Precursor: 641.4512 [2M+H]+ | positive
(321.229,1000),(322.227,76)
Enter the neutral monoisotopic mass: 320.2212
What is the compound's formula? C17H28N4O2
Annotate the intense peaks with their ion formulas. 321.229 C17H29N4O2+
Instrument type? Bruker timsTOF Pro 2
Energy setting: 20 eV
CCS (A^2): 256.1
